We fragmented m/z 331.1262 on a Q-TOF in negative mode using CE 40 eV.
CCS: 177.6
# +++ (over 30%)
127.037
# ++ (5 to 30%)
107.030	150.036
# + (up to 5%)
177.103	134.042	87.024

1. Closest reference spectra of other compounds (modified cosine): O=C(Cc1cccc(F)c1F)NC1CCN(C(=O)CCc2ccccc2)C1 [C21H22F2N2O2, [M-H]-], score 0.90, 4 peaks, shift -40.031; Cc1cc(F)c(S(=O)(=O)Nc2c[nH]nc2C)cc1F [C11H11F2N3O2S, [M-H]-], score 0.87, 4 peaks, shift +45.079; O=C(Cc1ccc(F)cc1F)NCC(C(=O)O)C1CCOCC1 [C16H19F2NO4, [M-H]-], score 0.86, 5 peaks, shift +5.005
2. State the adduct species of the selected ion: [M-H]-
3. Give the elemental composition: C18H18F2N2O2
4. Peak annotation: 150.036 C8H5FNO-; 127.037 C7H5F2-; 107.030 C7H4F-
5. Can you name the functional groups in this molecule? amide; benzene ring; aryl fluoride
6. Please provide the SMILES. Cc1cccc(C(=O)NCCNC(=O)Cc2cc(F)ccc2F)c1
